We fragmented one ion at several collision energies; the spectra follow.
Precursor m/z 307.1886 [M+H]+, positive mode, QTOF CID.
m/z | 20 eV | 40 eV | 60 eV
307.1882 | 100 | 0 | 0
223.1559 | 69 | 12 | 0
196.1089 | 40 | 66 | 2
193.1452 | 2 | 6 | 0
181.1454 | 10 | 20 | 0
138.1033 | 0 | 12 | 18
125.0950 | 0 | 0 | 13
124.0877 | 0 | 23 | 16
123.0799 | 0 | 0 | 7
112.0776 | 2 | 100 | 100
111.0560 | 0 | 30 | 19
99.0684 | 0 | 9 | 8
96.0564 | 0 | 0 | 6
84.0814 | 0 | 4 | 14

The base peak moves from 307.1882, C14H23N6O2+, at the lowest energy to 112.0776, C6H10NO+, at the highest.
Q: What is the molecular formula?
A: C14H22N6O2
Q: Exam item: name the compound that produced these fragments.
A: (2R,6R)-2-methyl-6-(5-methyl-1,3,4-oxadiazol-2-yl)-4-{[5-(propan-2-yl)-1H-1,2,4-triazol-3-yl]methyl}morpholine
Q: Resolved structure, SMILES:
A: Cc1nnc(C2CN(Cc3n[nH]c(C(C)C)n3)CC(C)O2)o1
